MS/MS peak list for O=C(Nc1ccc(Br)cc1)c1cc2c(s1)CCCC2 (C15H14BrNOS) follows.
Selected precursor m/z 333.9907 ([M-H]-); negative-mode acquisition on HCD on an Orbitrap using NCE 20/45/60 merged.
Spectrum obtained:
78.9183 : 201 <Br->, 82.9956 : 28 <C4H3S->, 109.0113 : 73 <C6H5S->, 133.0111 : 121 <C8H5S->, 135.0269 : 42 <C8H7S->, 137.0425 : 951 <C8H9S->, 195.9394 : 84 <C7H3BrNO->, 333.9905 : 999 <C15H13BrNOS->
